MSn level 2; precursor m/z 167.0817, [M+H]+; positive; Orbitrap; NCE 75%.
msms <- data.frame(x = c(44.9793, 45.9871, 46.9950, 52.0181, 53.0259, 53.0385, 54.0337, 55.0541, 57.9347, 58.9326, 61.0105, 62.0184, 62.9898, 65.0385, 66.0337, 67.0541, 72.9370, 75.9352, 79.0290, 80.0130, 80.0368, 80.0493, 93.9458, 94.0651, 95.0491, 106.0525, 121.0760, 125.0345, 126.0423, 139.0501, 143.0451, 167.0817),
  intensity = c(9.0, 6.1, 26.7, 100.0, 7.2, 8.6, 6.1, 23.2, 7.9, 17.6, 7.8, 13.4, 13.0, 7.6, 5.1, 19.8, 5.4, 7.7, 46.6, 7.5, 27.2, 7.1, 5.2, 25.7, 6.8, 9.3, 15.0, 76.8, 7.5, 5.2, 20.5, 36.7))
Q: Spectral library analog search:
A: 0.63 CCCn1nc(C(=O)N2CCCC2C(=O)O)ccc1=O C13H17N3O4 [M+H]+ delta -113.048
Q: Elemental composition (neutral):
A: C8H10N2O2
Q: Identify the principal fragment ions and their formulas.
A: 125.0345 C5H5N2O2+, 80.0368 C4H4N2+, 79.0290 C4H3N2+
Q: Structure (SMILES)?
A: n1c(C(=O)O)cn2c1CCCC2
Q: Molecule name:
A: 5,6,7,8-tetrahydroimidazo[1,2-a]pyridine-2-carboxylic acid
